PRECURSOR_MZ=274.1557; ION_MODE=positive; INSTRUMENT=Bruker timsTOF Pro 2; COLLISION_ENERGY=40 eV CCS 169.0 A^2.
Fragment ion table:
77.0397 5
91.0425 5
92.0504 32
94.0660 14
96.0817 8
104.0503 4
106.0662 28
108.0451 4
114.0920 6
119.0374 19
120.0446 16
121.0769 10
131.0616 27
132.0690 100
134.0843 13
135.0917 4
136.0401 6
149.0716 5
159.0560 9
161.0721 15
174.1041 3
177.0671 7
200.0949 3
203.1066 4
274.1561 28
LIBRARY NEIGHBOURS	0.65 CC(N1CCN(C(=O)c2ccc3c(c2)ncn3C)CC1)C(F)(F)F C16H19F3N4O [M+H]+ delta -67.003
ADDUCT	[M+H]+
CANDIDATE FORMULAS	C8H19N9S (0.0 ppm), C15H19N3O2 (+2.6 ppm), C13H24NO3P (-3.5 ppm), C8H16FN9O (+8.2 ppm), C12H23N3O2S (-9.8 ppm); 13 CHNOPSFCl formulas within 10 ppm
FORMULA	C15H19N3O2
SMILES	Cc1ncc2ccc(C(=O)N(C)CC(O)C3CC3)cn12
